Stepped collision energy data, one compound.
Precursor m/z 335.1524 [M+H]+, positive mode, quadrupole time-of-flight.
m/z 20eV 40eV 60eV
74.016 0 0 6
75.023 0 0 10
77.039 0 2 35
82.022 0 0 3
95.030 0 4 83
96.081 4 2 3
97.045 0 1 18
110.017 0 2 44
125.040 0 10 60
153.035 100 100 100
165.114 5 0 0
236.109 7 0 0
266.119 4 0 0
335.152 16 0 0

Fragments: 153.035 C8H6FO2+, 125.040 C7H6FO+, 97.045 C6H6F+, 95.030 C6H4F+
Formula: C16H19FN4O3
Smiles: COc1ccc(C(=O)N2CCCC(O)(Cn3ccnn3)C2)cc1F
